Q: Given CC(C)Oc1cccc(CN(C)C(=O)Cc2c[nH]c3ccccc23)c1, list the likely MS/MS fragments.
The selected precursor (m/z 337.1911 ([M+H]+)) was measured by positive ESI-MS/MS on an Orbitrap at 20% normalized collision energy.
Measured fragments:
#mz;I
107.0490;129
130.0651;77
138.0914;74
149.0960;999
180.1383;161
201.1023;53
222.0914;67
236.1070;764
264.1018;71
278.1541;329
295.1444;668
337.1910;465
